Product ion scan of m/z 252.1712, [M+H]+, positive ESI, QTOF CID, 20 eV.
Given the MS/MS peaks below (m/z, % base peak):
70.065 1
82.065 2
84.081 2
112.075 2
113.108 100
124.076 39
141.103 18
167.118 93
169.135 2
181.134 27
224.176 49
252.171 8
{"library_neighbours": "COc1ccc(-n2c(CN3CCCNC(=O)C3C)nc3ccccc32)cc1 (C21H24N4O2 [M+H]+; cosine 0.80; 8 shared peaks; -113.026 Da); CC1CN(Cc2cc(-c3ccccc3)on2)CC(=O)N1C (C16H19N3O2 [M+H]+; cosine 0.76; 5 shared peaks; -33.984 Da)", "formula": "C13H21N3O2", "rdbe": "5", "smiles": "CC(C)c1cnc(CN2CCCNC(=O)C2C)o1"}
